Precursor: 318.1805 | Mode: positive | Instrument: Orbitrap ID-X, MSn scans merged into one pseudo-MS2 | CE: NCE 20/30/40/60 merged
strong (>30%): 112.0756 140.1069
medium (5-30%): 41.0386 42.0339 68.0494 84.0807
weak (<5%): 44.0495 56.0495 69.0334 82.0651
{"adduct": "[M+H]+", "neutral_mass": "317.1739", "formula": "C17H23N3O3", "fragments": "140.1069 C8H14NO+; 112.0756 C6H10NO+; 84.0807 C5H10N+; 42.0339 C2H4N+; 41.0386 C3H5+", "rdbe": "8", "groups": "amide, tertiary amine, benzene ring, morpholine", "smiles": "CNC(=O)c1cccc(NC(=O)C2(N3CCOCC3)CCC2)c1"}
